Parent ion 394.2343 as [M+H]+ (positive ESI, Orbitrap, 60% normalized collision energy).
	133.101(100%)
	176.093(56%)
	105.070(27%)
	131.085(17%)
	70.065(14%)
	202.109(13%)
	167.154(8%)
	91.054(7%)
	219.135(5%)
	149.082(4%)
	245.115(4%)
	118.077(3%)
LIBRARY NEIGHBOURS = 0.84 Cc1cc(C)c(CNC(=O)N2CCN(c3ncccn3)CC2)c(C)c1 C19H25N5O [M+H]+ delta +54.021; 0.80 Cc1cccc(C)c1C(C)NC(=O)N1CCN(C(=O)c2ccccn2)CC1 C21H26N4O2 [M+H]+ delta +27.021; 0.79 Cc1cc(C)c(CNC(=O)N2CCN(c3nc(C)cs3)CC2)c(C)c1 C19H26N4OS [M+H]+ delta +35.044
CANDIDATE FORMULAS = C21H27N7O (-1.7 ppm), C15H32ClF4N5 (-3.1 ppm), C15H32ClN7O3 (+3.8 ppm); 22 CHNOPSFCl formulas within 5 ppm
FORMULA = C21H27N7O
PRECURSOR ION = C21H28N7O+
FRAGMENTS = 176.093 C8H10N5+, 133.101 C10H13+, 105.070 C8H9+
DIAGNOSTIC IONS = 91.054 = benzyl/tropylium
GROUPS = urea; benzene ring; piperazine; pyrazole; pyrimidine
SMILES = Cc1cc(C)cc(C(C)NC(=O)N2CCN(c3ncnc4c3cnn4C)CC2)c1
